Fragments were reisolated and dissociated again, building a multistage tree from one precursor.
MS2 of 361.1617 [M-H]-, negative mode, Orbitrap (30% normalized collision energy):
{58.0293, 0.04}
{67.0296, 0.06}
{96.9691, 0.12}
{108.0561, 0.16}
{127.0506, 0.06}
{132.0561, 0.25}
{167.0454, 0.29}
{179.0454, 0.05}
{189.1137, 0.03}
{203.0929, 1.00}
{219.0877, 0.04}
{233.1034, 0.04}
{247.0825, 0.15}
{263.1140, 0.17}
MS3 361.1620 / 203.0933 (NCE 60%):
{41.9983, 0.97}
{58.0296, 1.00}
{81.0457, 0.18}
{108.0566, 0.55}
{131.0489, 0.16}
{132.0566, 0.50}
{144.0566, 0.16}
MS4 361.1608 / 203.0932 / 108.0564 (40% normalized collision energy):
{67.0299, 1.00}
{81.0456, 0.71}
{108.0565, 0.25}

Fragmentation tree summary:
C16H21N6O4-, minus C6H10N2O3 gives C10H11N4O-, minus C5H5NO gives C5H6N3-
1. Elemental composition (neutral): C16H22N6O4
2. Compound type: Carboxylic acids and derivatives / Amino acids, peptides, and analogues
3. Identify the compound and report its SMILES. NC(=O)C1CCCN1C(=O)C(Cc1cnc[nH]1)NC(=O)C1CCC(=O)N1
4. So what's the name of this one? protirelin
5. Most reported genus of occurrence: Homo
